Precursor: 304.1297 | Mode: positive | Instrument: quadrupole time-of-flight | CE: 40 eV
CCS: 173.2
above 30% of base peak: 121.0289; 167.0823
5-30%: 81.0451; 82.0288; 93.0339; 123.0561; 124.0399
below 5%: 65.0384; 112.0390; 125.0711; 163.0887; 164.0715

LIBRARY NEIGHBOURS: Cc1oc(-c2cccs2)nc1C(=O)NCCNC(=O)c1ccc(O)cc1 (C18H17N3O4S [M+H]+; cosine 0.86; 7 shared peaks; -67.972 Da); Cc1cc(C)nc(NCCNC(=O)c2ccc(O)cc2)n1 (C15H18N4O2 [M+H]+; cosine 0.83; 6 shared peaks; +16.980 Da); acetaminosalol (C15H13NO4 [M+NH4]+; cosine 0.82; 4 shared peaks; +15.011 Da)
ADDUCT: [M+H]+
FORMULA: C15H17N3O4
SMILES: c1(C(=O)NCCNC(=O)c2ccccc2O)c(C)noc1C
